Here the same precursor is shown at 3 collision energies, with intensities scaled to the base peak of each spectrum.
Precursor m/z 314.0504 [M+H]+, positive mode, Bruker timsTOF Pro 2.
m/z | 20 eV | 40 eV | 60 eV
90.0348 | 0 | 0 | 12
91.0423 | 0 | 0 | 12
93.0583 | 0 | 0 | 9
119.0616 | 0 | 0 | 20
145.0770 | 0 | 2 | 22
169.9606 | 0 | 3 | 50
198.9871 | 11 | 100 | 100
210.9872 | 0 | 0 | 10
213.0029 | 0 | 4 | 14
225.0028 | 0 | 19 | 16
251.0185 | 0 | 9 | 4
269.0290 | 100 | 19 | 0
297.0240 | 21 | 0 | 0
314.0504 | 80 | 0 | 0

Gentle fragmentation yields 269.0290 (C11H14BrN2O+) as the main ion, while stronger fragmentation makes 198.9871 (C7H8BrN2+) the main ion.
Formula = C12H16BrN3O2
Smiles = Cc1cnc(N2CCCC(O)(C(N)=O)C2)c(Br)c1
